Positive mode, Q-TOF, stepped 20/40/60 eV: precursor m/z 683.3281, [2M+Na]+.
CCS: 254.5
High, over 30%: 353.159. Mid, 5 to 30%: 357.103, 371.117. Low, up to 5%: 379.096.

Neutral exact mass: 330.1692. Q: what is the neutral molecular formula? C17H22N4O3. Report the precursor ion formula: C34H44N8NaO6+. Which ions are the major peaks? 353.159 C17H22N4NaO3+.
